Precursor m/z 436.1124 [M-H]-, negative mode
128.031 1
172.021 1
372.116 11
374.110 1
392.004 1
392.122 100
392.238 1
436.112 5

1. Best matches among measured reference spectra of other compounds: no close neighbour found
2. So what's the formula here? C22H22ClF2NO4
3. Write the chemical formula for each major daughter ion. 392.122 C21H21ClF2NO2-; 372.116 C21H20ClFNO2-
4. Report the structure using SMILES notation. CC1(C)CCC(C)(C)c2c1cc(C(=O)Nc1cc(F)c(C(=O)O)c(F)c1)c(O)c2Cl
5. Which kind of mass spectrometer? Orbitrap ID-X
6. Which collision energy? NCE 30%
